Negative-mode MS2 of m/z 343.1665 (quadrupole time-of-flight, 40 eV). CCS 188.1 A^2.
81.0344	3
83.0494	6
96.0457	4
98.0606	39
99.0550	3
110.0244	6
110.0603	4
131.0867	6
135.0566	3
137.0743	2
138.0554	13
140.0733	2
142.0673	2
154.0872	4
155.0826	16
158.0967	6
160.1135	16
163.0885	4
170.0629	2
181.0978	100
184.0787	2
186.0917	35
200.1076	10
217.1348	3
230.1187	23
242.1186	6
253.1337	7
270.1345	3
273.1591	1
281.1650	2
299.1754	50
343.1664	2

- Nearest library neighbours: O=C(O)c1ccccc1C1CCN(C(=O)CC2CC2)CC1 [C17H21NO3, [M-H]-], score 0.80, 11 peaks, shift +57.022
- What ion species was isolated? [M-H]-
- Formulas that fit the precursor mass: C19H24N2O4 (+0.5 ppm), C19H30ClFS (-0.9 ppm), C10H29N6O3PS (-6.3 ppm), C17H21FN6O (-6.7 ppm), C14H30FO6P (-7.6 ppm); 51 CHNOPSFCl formulas within 10 ppm
- Identify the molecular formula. C19H24N2O4
- Precursor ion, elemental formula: C19H23N2O4-
- Fragmentation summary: 299.1754 C18H23N2O2-, 181.0978 C9H13N2O2-, 98.0606 C5H8NO-
- Putative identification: 2-{1-[2-(2-oxopiperidin-1-yl)acetyl]piperidin-4-yl}benzoic acid
- Inferred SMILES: O=C(O)c1ccccc1C1CCN(C(=O)CN2CCCCC2=O)CC1
